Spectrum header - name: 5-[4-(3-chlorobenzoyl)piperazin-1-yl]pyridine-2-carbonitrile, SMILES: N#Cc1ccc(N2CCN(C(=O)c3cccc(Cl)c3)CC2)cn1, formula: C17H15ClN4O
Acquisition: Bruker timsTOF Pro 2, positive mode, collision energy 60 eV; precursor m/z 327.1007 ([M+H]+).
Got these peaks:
111.0002 999 C6H4Cl+
138.9969 388
75.0234 75 C6H3+
132.0566 39
74.0156 24 C6H2+
129.0106 23
Ion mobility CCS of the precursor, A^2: 178.3
